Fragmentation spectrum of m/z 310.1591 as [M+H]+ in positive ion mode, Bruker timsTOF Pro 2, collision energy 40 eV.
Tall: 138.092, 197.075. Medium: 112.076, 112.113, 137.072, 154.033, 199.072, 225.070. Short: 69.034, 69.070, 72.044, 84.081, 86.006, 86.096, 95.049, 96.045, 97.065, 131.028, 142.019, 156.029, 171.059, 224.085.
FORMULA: C15H23N3O2S
SMILES: C(=O)(NC1CCCC1)C(C)Sc1nc(O)cc(CCC)n1
